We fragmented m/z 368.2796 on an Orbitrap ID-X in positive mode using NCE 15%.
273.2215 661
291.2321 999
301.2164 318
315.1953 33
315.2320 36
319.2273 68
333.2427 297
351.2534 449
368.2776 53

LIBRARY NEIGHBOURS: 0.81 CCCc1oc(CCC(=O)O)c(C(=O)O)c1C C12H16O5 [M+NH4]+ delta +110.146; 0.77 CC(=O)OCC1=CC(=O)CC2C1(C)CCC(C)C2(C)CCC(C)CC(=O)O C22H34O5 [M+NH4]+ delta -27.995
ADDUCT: [M+NH4]+
CANDIDATE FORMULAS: C21H34O4 (+0.2 ppm), C14H34N6O2S (-1.8 ppm), C16H35ClN4O2 (+2.6 ppm); 10 CHNOPSFCl formulas within 5 ppm
FORMULA: C21H34O4
GROUPS: carboxylic acid; ester; methoxy
SMILES: C=C1CCC2C(C)(C(=O)OC)CCCC2(C)C1CCC(C)CC(=O)O
NAME: 1-Naphthalenepentanoic acid, decahydro-5-(methoxycarbonyl)-beta,5,8a-trimethyl-2-methylene-
REPORTED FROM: Pinus sylvestris, Pinus nigra
